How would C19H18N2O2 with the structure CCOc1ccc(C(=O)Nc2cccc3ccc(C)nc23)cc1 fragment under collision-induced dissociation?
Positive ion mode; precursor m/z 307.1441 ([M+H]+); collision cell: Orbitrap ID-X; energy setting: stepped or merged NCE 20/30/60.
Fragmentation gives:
(307.1442,0.19) = C19H19N2O2+
(289.1336,0.05) = C19H17N2O+
(261.1018,0.02) = C17H13N2O+
(149.0593,1.00) = C9H9O2+
(121.0280,0.91) = C7H5O2+
(111.0436,0.04)
(65.0382,0.03) = C5H5+
